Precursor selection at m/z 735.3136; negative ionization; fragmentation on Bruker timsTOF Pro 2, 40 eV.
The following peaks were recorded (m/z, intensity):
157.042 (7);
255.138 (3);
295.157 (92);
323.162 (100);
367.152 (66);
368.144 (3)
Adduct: [2M-H]-
Formula: C18H20N6O3
Groups: carboxylic acid, amide, benzene ring, pyrazole
Smiles: Cn1nc(C(C)(C)C)cc1C(=O)Nc1cccc(-n2cc(C(=O)O)nn2)c1
